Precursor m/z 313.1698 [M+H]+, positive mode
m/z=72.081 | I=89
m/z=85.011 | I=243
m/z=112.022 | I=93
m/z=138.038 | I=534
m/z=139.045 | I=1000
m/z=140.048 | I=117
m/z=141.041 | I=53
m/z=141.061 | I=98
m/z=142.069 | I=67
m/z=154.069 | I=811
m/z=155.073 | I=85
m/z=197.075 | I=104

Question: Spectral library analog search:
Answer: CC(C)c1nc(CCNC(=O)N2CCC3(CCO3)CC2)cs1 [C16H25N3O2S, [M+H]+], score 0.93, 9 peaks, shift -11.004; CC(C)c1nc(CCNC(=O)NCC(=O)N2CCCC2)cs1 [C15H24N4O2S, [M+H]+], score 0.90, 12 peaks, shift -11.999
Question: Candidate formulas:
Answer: C14H24N4O2S (+1.7 ppm), C21H25Cl (-6.3 ppm), C15H25N2O3P (+7.2 ppm), C9H22F2N8S (-9.9 ppm); 29 CHNOPSFCl formulas within 10 ppm
Question: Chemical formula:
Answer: C14H24N4O2S
Question: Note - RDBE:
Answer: 5
Question: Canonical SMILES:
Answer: CC(NC(=O)NCCc1csc(C(C)C)n1)C(=O)N(C)C
Question: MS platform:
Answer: Bruker timsTOF Pro 2
Question: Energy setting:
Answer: 60 eV
Question: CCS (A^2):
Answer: 173.2
